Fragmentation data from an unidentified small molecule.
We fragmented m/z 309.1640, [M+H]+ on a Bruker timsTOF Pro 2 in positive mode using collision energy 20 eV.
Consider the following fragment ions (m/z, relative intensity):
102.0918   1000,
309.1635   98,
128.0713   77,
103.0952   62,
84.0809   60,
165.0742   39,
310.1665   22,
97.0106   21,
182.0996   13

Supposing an [M+H]+ ion, M works out to 309.1640 - 1.0073 = 308.1567 Da.
Taking C16H24N2O2S from the 26 candidates at 10 ppm (+2.8 ppm error, RDBE 6).
Fragments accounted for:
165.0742 C10H13S+, loss of C6H12N2O2
128.0713 C6H10NO2+, loss of C10H15NS
102.0918 C5H12NO+, loss of C11H13NOS
84.0809 C5H10N+, loss of C11H15NO2S
Spectrum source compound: O=C(NCC1(c2cccs2)CCCC1)N(CCO)C1CC1, C16H24N2O2S.
